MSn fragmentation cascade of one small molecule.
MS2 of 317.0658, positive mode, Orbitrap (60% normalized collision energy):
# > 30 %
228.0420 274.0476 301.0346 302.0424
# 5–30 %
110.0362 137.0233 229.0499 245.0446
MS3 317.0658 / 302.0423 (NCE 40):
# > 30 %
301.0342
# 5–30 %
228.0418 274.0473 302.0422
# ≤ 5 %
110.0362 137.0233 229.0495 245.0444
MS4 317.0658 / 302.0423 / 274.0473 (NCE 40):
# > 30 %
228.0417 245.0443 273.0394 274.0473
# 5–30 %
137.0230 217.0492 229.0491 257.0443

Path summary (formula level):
C16H13O7+, minus CH3 gives C15H10O7+, minus CO gives C14H10O6+
{"adduct": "[M+H]+", "formula": "C16H12O7", "np_class": "Shikimates and Phenylpropanoids; Flavonoids", "name": "Azaleatin", "smiles": "COc1cc(O)cc2oc(-c3ccc(O)c(O)c3)c(O)c(=O)c12"}
